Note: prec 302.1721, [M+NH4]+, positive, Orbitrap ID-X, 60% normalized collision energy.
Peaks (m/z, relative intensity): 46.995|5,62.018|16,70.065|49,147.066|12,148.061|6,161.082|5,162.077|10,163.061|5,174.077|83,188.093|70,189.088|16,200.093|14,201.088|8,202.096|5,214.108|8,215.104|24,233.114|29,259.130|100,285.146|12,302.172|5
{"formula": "C14H16N6O", "smiles": "Cn1ncc2c(Nc3ccccc3)nc(NCCO)nc21"}
